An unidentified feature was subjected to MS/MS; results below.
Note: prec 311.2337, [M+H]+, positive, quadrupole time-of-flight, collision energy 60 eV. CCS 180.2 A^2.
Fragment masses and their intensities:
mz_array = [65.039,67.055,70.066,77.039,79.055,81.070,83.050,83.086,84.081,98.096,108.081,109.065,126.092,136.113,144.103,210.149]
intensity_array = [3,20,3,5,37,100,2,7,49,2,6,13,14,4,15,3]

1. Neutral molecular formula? C17H30N2O3
2. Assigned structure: COC1CCN(C2CCCC2NC(=O)C2CCC(O)CC2)C1
